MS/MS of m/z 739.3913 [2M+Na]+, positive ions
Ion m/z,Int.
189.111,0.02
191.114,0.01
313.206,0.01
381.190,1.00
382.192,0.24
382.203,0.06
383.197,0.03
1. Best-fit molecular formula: C19H26N4O3
2. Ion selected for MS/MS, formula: C38H52N8NaO6+
3. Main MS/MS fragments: 381.190 C19H26N4NaO3+
4. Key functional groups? amide; lactam; primary amine; benzene ring; pyrrolidine
5. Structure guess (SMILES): CC(C)CC(NC(=O)CN)C(=O)N1CCC2(C1)C(=O)Nc1ccccc12
6. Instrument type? Bruker timsTOF Pro 2
7. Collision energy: 40 eV
8. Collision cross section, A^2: 273.8
